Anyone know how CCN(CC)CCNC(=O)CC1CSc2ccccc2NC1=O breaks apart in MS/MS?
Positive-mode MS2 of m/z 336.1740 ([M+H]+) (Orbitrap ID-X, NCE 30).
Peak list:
Mass: 74.0962 86.0598 100.1119 138.0549 178.0320 220.0425 245.0743 263.0848 318.1633 336.1735
Abundance: 2.9 4.0 6.8 21.1 34.4 3.2 11.5 100.0 3.5 25.9
